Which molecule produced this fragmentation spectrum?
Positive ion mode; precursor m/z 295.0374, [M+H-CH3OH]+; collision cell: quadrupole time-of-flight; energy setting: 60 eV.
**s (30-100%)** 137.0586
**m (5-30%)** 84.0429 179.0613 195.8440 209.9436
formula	C13H14N2O6S
smiles	COC(=O)c1cc(S(=O)(=O)Nc2c(C)noc2C)ccc1O
